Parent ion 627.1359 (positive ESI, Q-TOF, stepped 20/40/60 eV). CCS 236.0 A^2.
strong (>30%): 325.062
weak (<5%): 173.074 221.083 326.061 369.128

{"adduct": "[2M+Na]+", "formula": "C15H14N2O3S", "groups": "amide; lactam; benzene ring; thiophene", "smiles": "O=C1COc2cc(C(=O)NCCc3ccsc3)ccc2N1"}
